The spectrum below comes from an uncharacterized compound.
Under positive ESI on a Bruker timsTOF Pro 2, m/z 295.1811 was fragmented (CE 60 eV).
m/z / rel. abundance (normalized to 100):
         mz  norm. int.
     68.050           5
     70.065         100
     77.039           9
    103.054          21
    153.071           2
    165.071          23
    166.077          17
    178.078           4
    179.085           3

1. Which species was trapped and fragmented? [M+H]+
2. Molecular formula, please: C19H22N2O
3. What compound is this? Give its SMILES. O=C(NCC(c1ccccc1)c1ccccc1)C1CCCN1
4. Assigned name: N-(2,2-diphenylethyl)pyrrolidine-2-carboxamide
